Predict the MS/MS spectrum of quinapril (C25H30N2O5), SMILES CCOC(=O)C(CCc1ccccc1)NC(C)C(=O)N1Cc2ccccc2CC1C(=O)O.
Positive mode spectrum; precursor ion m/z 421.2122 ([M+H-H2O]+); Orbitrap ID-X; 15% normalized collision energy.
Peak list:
mz: 231.1126, int: 100 [C13H15N2O2+]
mz: 375.1699, int: 38 [C23H23N2O3+]
mz: 117.0697, int: 28 [C9H9+]
mz: 421.2115, int: 9 [C25H29N2O4+]
mz: 347.1754, int: 6 [C22H23N2O2+]
